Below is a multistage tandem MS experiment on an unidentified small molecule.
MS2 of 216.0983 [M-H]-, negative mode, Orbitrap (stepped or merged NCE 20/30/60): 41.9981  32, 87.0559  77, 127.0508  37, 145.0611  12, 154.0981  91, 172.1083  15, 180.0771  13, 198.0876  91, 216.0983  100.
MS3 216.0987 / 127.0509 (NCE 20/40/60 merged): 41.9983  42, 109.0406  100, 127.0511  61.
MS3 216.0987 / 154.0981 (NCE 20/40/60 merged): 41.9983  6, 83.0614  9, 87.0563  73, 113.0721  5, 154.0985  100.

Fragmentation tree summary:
C8H14N3O4-, minus C3H7NO2 gives C5H7N2O2-
C8H14N3O4-, minus CH2O3 gives C7H12N3O-
- What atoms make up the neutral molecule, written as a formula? C8H15N3O4
- Any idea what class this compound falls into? Amino acids, peptides, and analogues
- Give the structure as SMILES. O=C(N)CCC(NC(=O)C(C)N)C(=O)O
- Chemical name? l-Alanyl-l-glutamine
